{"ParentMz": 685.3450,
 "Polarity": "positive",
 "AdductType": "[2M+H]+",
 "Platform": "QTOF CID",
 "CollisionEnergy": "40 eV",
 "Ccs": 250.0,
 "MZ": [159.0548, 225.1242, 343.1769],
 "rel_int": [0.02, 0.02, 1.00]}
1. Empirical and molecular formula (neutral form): C18H22N4O3
2. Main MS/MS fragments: 343.1769 C18H23N4O3+
3. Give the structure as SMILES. c12ccccc1ncn2CC(=O)NC1CCC(=O)NC1C1CCCO1
4. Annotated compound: 2-(1H-1,3-benzodiazol-1-yl)-N-[6-oxo-2-(oxolan-2-yl)piperidin-3-yl]acetamide
